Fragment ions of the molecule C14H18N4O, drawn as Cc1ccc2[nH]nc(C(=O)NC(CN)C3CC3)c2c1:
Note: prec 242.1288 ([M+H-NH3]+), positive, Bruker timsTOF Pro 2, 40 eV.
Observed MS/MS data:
m/z: 77.039,84.082,103.055,104.050,131.061,143.048,145.075,158.072,159.056
I(rel): 69,22,123,266,228,25,23,282,999
CCS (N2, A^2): 156.2
